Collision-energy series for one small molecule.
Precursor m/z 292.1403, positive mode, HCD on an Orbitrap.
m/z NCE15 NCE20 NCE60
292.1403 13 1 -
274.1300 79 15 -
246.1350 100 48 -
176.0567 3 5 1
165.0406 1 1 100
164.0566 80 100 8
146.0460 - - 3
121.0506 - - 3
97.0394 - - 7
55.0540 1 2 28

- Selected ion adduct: [M+H]+
- Can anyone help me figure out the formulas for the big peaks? 274.1300 C13H16N5O2+; 246.1350 C12H16N5O+; 164.0566 C6H6N5O+; 55.0540 C4H7+
- Assigned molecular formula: C13H17N5O3
- Elucidated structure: CCC(CC)(CNC(=O)c1nc2ncccn2n1)C(=O)O
